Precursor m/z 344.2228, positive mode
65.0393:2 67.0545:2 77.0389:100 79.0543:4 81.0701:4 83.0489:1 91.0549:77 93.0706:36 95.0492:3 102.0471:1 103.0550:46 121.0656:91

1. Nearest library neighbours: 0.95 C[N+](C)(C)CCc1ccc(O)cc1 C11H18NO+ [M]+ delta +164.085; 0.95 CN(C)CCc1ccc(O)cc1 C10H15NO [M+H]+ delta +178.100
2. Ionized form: [M+H]+
3. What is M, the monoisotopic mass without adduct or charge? 343.2147
4. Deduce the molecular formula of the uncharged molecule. C21H29NO3
5. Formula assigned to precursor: C21H30NO3+
6. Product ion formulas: 121.0656 C8H9O+; 103.0550 C8H7+; 93.0706 C7H9+; 91.0549 C7H7+; 77.0389 C6H5+
7. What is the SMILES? O=C(NCCc1ccc(OC2CCCC2)cc1)C1CC12CCOCC2
8. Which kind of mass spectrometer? Bruker timsTOF Pro 2
9. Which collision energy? 60 eV
10. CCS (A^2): 187.1
